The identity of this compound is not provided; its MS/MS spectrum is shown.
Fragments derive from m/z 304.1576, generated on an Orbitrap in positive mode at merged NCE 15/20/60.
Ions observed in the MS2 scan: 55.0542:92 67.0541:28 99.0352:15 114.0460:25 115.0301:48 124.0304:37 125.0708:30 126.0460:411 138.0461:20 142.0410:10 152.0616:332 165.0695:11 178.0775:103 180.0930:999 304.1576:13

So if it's [M+H]+, the molecule itself is 304.1576 - 1.0073 = 303.1503 Da.
Formula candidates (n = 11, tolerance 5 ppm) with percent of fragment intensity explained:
C17H22ClN3 +0.3 ppm, 90%
C12H19F2N5O2 -1.2 ppm, 95%
C15H18FN5O +2.6 ppm, 100%
C13H23FN3O2P -2.9 ppm, 95%
C15H21N5S -4.8 ppm, 95%
m/z 125.0708 -> C6H9N2O+ (from C15H18FN5O); no match within C15H21N5S.
With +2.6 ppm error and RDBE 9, C15H18FN5O fits the fragments better than the alternatives.
Interpreting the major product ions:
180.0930 C9H11FN3+, loss of C6H8N2O
178.0775 C9H9FN3+, loss of C6H10N2O
152.0616 C7H7FN3+, loss of C8H12N2O
126.0460 C5H5FN3+, loss of C10H14N2O
125.0708 C6H9N2O+, loss of C9H10FN3
124.0304 C5H3FN3+, loss of C10H16N2O
55.0542 C4H7+, loss of C11H12FN5O
Portions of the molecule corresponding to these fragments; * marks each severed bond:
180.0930 *C1CCN(c2ncc(F)cn2)CC1
178.0775 *C1CCN(c2ncc(F)cn2)CC1
125.0708 *Oc1ncc(CC)cn1
Everything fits CCc1cnc(OC2CCN(c3ncc(F)cn3)CC2)nc1, a C15H18FN5O molecule.
